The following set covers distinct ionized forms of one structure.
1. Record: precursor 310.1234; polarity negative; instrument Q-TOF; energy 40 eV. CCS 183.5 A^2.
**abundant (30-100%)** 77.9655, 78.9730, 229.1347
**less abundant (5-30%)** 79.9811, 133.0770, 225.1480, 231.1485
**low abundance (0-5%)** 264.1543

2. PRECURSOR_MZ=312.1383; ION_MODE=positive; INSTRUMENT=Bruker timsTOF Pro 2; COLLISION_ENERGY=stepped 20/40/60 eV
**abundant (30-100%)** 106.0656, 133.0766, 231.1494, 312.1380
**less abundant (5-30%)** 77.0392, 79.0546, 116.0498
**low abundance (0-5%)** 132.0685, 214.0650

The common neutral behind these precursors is 311.1307 from 310.1234 as [M-H]-; 311.1310 from 312.1383 as [M+H]+.
{"formula": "C14H21N3O3S", "fragments": "from the [M-H]- precursor, 231.1485 C14H19N2O-, 229.1347 C14H17N2O-, 133.0770 C8H9N2-, 78.9730 HNO2S-, 77.9655 NO2S-", "smiles": "CCC(CC)C(=O)Nc1ccc2c(c1)N(S(N)(=O)=O)CC2"}
